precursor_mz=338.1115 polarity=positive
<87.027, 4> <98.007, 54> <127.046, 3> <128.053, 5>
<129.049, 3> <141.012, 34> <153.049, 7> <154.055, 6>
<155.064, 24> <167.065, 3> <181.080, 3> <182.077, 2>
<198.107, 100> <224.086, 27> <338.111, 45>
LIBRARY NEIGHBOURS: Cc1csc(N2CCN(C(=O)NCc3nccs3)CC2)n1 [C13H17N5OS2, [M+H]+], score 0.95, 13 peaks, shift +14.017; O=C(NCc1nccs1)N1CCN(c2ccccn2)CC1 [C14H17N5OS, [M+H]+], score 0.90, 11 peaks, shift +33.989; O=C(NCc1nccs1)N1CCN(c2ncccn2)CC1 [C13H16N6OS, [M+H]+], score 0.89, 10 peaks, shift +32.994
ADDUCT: [M+H]+
FORMULA: C14H19N5OS2
FRAGMENTS: 224.086 C10H14N3OS+; 198.107 C9H16N3S+; 155.064 C7H11N2S+; 154.055 C7H10N2S+; 153.049 C7H9N2S+; 141.012 C5H5N2OS+; 129.049 C5H9N2S+; 98.007 C4H4NS+
SMILES: Cc1nc(N2CCN(C(=O)NCc3nccs3)CC2)sc1C
INSTRUMENT: Bruker timsTOF Pro 2
COLLISION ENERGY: stepped 20/40/60 eV
CCS: 168.1
